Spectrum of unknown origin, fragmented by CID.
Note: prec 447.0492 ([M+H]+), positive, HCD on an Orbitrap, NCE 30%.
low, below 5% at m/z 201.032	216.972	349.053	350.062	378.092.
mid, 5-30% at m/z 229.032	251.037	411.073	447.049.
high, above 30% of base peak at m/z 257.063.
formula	C22H19ClO4S2
class	Benzenoids > Benzene and substituted derivatives > Benzenesulfonyl compounds
name	Benzobicyclon
smiles	CS(=O)(=O)c1ccc(C(=O)C2=C(Sc3ccccc3)C3CCC(C3)C2=O)c(Cl)c1
